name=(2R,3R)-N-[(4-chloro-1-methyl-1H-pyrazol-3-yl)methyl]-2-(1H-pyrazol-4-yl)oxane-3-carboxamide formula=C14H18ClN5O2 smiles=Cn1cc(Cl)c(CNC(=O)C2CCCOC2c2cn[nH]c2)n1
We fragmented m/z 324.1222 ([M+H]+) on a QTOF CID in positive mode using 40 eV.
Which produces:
n, m/z, Int., ion
1, 80.0503, 4, C5H6N+
2, 81.0459, 12, C4H5N2+
3, 105.0450, 2, C6H5N2+
4, 107.0611, 13, C6H7N2+
5, 108.0816, 3, 
6, 111.0447, 3, C6H7O2+
7, 129.0220, 100, C5H6ClN2+
8, 133.0768, 5, C8H9N2+
9, 135.0923, 10, C8H11N2+
10, 151.0511, 6, C7H7N2O2+
11, 153.1028, 27, C8H13N2O+
12, 179.0822, 3, C9H11N2O2+
Ion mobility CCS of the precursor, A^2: 169.2
